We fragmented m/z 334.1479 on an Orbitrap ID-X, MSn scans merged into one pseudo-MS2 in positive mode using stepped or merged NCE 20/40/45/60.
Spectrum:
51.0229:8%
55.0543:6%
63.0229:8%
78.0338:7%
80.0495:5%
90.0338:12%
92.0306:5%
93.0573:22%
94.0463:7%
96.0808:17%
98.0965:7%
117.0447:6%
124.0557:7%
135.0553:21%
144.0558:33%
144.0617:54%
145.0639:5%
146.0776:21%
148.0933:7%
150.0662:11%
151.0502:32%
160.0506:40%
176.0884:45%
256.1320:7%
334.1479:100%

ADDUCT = [M+H]+
NEUTRAL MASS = 333.1401
PRECURSOR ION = C16H18F2N5O+
FORMULA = C16H17F2N5O
GROUPS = tertiary amine; pyridine; piperidine; imidazole
NAME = 1-(2,2-difluoroethyl)-4-(3-{imidazo[1,5-a]pyridin-7-yl}-1,2,4-oxadiazol-5-yl)piperidine
SMILES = FC(F)CN1CCC(c2nc(-c3ccn4cncc4c3)no2)CC1
